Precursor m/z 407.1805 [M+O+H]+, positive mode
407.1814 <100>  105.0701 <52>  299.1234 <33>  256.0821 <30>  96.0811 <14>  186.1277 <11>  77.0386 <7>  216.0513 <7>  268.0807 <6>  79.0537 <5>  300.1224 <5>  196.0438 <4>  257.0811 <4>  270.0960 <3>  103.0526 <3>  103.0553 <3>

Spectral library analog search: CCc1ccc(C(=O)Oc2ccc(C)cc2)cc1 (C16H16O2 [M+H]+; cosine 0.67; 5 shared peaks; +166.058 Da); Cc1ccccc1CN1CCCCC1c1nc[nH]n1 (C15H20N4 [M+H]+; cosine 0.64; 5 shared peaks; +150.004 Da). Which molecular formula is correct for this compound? C19H21F3N6. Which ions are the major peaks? 299.1234 C12H14F3N6+; 256.0821 C10H9F3N5+; 186.1277 C13H16N+; 105.0701 C8H9+; 96.0811 C6H10N+. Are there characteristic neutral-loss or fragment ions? 77.0386 = phenyl. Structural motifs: tertiary amine, benzene ring, pyrrolidine, imidazole, pyrimidine, trifluoromethyl. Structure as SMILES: FC(F)(F)c1nc(NCC2CCN(CCc3ccccc3)C2)c2nc[nH]c2n1. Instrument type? Bruker timsTOF Pro 2. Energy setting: stepped 20/40/60 eV. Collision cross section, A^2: 189.0.
